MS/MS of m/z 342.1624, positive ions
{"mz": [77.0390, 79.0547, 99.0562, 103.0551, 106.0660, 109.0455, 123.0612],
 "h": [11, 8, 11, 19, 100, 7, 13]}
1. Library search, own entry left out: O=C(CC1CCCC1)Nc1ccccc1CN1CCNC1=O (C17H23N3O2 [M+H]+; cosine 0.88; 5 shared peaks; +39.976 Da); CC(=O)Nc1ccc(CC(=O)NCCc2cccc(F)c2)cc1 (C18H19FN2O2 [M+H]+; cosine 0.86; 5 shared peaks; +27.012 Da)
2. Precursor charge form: [M+H]+
3. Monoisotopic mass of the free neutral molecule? 341.1540
4. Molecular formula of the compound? C19H20FN3O2
5. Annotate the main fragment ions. 123.0612 C8H8F+, 109.0455 C7H6F+, 99.0562 C4H7N2O+, 79.0547 C6H7+, 77.0390 C6H5+
6. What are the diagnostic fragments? 109.0455 = fluorobenzyl, 77.0390 = phenyl
7. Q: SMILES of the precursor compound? O=C(CCc1cccc(F)c1)Nc1ccccc1CN1CCNC1=O
8. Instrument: Bruker timsTOF Pro 2
9. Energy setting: 60 eV
10. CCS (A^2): 172.2
